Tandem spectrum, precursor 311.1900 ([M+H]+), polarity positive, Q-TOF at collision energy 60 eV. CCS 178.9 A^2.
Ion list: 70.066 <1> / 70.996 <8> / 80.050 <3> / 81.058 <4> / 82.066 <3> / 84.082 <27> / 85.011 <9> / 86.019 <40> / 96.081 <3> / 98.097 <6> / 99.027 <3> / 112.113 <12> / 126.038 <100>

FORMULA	C15H26N4OS
SMILES	Cc1nc(CNC(=O)N(C)CC2(N(C)C)CCC2)sc1C
NAME	1-[(4,5-dimethyl-1,3-thiazol-2-yl)methyl]-3-{[1-(dimethylamino)cyclobutyl]methyl}-3-methylurea
